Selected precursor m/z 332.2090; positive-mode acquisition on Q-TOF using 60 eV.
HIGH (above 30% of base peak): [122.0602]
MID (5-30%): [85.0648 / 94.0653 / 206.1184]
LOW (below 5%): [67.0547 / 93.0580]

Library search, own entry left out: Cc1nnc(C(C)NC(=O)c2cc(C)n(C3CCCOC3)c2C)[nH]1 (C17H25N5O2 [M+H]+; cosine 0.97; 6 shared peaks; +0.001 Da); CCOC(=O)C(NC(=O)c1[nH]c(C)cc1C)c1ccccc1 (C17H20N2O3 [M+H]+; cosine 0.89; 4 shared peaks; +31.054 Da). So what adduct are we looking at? [M+H]+. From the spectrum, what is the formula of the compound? C17H25N5O2. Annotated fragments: 206.1184 C12H16NO2+, 122.0602 C7H8NO+, 94.0653 C6H8N+, 85.0648 C5H9O+, 67.0547 C5H7+. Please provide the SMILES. n1cnc(C(C)NC(=O)c2cc(C)n(C3CCCOC3)c2C)n1C. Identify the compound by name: 2,5-dimethyl-N-[1-(1-methyl-1H-1,2,4-triazol-5-yl)ethyl]-1-(oxan-3-yl)-1H-pyrrole-3-carboxamide.
